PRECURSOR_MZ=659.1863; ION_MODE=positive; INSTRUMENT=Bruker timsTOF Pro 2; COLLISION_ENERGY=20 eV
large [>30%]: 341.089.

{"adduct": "[2M+Na]+", "neutral_mass": "318.0991", "formula": "C14H14F4N2O2", "precursor_ion": "C28H28F8N4NaO4+"}
